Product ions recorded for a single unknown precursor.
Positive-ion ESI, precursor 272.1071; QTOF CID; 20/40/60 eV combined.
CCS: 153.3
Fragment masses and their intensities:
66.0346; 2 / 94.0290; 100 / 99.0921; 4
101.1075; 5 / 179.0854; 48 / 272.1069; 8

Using [M+H]+, the arithmetic 272.1071 - 1.0073 gives 271.0998 Da for M.
Accurate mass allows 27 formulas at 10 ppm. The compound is C11H17N3O3S (+2.8 ppm, 5 rings plus double bonds).
Breaking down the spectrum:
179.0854 C6H15N2O2S+, loss of C5H3NO
101.1075 C5H13N2+, loss of C6H5NO3S
99.0921 C5H11N2+, loss of C6H7NO3S
94.0290 C5H4NO+, loss of C6H14N2O2S
Which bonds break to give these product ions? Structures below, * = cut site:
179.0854 *N1CCCN(S(C)(=O)=O)CC1
101.1075 *N1CCCN(*)CC1
99.0921 *N1CCCN(*)CC1
94.0290 *C(=O)c1cc[nH]c1
It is 1-methanesulfonyl-4-(1H-pyrrole-3-carbonyl)-1,4-diazepane, C11H17N3O3S; SMILES string S(C)(=O)(=O)N1CCCN(C(=O)c2cc[nH]c2)CC1.
